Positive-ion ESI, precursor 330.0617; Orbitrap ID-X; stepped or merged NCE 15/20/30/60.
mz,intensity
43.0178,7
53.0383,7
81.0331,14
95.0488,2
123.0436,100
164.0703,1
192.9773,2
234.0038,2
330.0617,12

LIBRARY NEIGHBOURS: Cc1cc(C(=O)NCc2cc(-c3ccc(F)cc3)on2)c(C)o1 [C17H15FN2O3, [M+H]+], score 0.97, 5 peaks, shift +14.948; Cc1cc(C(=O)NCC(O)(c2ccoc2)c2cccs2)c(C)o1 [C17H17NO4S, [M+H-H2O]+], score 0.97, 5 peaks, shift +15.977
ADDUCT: [M+H-H2O]+
CANDIDATE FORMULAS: C17H17NO3S2 (0.0 ppm), C17H9N5O4 (-1.3 ppm), C8H14F5NO8 (+3.0 ppm); 51 CHNOPSFCl formulas within 5 ppm
FORMULA: C17H17NO3S2
SMILES: Cc1cc(C(=O)NCC(O)c2ccc(-c3cccs3)s2)c(C)o1
